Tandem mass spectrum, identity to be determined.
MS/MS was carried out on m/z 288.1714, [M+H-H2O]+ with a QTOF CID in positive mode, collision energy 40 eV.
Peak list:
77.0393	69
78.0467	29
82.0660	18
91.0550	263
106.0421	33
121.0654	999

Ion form [M+H-H2O]+; neutral M computed as 288.1714 + 17.0033 = 305.1747.
Neutral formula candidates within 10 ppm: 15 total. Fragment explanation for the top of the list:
C9H23N9OS +0.2 ppm, 100%
C13H24FN3O4 -1.3 ppm, 100%
C16H23N3O3 +2.4 ppm, 100%
C14H28NO4P -3.0 ppm, 100%
C11H24ClN7O +5.2 ppm, 100%
Tied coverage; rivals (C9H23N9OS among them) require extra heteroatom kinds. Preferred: C16H23N3O3, +2.4 ppm, RDBE 7.
Reading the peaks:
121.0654 C8H9O+, loss of C8H13N3O
91.0550 C7H7+, loss of C9H15N3O2; benzyl/tropylium
77.0393 C6H5+, loss of C10H17N3O2; phenyl
Substructure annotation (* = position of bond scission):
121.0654 *Cc1cccc(C(*)=O)c1
91.0550 *Cc1cccc(*)c1
77.0393 *c1cccc(*)c1
Verdict: (2R,3S)-2-methyl-N-{2-[3-(methylcarbamoyl)phenyl]ethyl}morpholine-3-carboxamide, formula C16H23N3O3, SMILES CNC(=O)c1cccc(CCNC(=O)C2NCCOC2C)c1.
